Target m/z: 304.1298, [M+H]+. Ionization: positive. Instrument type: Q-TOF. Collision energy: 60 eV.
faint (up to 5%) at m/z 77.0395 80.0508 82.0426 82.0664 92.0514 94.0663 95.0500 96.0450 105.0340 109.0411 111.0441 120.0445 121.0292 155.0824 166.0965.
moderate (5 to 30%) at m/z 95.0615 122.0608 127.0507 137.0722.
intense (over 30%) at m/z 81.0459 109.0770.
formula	C15H17N3O4
groups	carboxylic acid; amide; furan; pyrazole
smiles	C1Cc2occc2C(C(=O)O)N1C(=O)Cc1cnn(CC)c1
